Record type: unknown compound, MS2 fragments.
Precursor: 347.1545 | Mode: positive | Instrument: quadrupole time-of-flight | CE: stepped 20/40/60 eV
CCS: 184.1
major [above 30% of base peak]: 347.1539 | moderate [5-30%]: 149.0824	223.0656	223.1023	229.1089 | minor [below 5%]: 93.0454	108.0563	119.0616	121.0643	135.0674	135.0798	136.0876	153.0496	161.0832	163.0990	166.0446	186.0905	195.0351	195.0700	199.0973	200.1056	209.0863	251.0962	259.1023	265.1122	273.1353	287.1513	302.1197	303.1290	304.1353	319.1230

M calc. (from [M+H]+): 347.1545 - 1.0073 = 346.1472 Da
Formula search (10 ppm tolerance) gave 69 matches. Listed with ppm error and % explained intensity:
C10H22N10S2 +0.6 ppm, 96%
C15H16F2N8 +1.8 ppm, 96%
C15H27N2O3PS -2.2 ppm, 97%
C17H22N4O2S +2.5 ppm, 100%
C12H23ClN8S +5.0 ppm, 96%
Rather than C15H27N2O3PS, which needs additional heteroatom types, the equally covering C17H22N4O2S is selected (+2.5 ppm, RDBE 9).
Subformula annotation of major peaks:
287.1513 C15H19N4O2+, loss of C2H4S
273.1353 C14H17N4O2+, loss of C3H6S
265.1122 C12H17N4OS+, loss of C5H6O
229.1089 C12H13N4O+, loss of C5H10OS
223.1023 C10H15N4S+, loss of C7H8O2
223.0656 C9H11N4OS+, loss of C8H12O
195.0700 C8H11N4S+, loss of C9H12O2
163.0990 C8H11N4+, loss of C9H12O2S
149.0824 C7H9N4+, loss of C10H14O2S
Correct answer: Cc1ccc(C2CN(c3cc(N4CCSCC4)ncn3)CCO2)o1 with formula C17H22N4O2S
